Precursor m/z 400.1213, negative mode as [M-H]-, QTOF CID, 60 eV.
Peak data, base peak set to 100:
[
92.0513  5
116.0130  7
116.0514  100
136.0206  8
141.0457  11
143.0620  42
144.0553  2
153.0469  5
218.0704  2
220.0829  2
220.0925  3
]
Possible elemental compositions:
C22H16FN5O2 (-0.6 ppm), C14H29ClN3O4PS (-4.8 ppm), C11H24FN7O4S2 (-7.3 ppm); 144 CHNOPSFCl formulas within 10 ppm
What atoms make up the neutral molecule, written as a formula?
C22H16FN5O2
Proposed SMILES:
Fc1ccc(NC(=O)c2cn(-c3ccccc3)nc2-c2cccnc2)cc1C(N)=O
Structure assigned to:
N-(3-carbamoyl-4-fluorophenyl)-1-phenyl-3-(pyridin-3-yl)-1H-pyrazole-4-carboxamide
